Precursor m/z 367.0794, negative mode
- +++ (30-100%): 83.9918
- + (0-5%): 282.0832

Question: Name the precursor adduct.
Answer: [M-H]-
Question: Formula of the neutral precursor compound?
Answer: C16H20N2O4S2
Question: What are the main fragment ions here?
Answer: 83.9918 C3H2NS-
Question: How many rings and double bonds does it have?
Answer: 8
Question: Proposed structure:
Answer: COc1cc(OC)cc(S(=O)(=O)NC2(c3nccs3)CCCC2)c1
Question: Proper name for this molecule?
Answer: 3,5-dimethoxy-N-[1-(1,3-thiazol-2-yl)cyclopentyl]benzene-1-sulfonamide
Question: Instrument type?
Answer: Bruker timsTOF Pro 2
Question: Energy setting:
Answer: 40 eV
Question: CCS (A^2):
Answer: 183.3
